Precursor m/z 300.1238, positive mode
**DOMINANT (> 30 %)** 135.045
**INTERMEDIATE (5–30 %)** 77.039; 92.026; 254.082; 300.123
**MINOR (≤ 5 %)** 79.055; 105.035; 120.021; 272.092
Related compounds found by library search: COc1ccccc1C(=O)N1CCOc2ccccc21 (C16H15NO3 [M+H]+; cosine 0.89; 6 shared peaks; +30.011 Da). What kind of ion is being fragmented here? [M+H]+. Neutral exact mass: 299.1158. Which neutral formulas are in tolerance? C17H17NO4 (+2.6 ppm), C11H19F2NO6 (-5.1 ppm), C11H26NO2PS2 (+7.6 ppm), C14H21NO4S (-8.7 ppm), C10H22FN3O2S2 (+9.3 ppm); 33 CHNOPSFCl formulas within 10 ppm. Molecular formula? C17H17NO4. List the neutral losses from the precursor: C2H6O (ethanol) to 254.082. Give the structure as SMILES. CCOC(=O)c1cccc(NC(=O)c2ccccc2OC)c1. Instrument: Bruker timsTOF Pro 2. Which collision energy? 20/40/60 eV combined. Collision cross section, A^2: 174.4.
